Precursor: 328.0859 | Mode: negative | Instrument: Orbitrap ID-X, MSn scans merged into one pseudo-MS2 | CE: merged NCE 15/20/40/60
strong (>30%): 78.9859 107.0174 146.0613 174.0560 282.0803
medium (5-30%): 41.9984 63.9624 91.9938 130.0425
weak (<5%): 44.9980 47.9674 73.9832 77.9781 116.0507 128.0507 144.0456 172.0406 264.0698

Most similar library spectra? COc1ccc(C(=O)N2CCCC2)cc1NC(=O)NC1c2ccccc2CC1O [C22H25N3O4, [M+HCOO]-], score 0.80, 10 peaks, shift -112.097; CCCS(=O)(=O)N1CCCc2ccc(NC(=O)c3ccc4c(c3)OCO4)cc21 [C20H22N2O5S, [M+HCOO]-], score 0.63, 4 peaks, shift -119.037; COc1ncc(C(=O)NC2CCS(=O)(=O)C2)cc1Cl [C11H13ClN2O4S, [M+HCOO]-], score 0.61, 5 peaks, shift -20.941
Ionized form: [M+HCOO]-
Molecular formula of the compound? C13H17NO4S
What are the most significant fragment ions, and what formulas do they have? 282.0803 C13H16NO4S-, 174.0560 C10H8NO2-, 107.0174 C3H7O2S-
Which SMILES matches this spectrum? CC(C(=O)NC1c2ccccc2CC1O)S(C)(=O)=O
